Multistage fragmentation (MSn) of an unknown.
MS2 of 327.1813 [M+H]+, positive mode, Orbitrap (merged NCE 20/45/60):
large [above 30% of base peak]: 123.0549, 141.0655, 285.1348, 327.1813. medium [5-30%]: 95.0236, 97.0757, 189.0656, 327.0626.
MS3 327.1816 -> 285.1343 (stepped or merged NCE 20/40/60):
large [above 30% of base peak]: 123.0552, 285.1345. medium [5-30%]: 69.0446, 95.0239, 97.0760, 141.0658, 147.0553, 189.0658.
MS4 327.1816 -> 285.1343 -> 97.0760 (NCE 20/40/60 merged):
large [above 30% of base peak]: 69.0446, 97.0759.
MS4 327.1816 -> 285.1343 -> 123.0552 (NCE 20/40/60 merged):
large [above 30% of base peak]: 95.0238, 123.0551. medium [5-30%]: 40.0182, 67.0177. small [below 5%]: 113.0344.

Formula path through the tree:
C18H23N4O2+ -(C3H6)-> C15H17N4O2+ -(C10H8N2O2)-> C5H9N2+
C18H23N4O2+ -(C3H6)-> C15H17N4O2+ -(C9H10N2O)-> C6H7N2O+
formula	C18H22N4O2
smiles	CCCN1C(=O)CCc2cc(NC(=O)c3ccn(CC)n3)ccc21
name	1-ETHYL-N-(2-OXO-1-PROPYL-1,2,3,4-TETRAHYDROQUINOLIN-6-YL)-1H-PYRAZOLE-3-CARBOXAMIDE
